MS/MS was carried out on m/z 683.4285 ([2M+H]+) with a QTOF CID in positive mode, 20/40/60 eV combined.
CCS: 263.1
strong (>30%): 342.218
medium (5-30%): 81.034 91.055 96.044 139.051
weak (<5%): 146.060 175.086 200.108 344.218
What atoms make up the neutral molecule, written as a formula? C20H27N3O2. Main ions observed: 342.218 C20H28N3O2+, 146.060 C9H8NO+, 139.051 C6H7N2O2+, 96.044 C5H6NO+, 91.055 C7H7+, 81.034 C5H5O+. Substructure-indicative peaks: 91.055 = benzyl/tropylium. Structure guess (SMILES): C1CN(Cc2ccc(CNC(=O)NCc3ccco3)cc2)CCC1C.
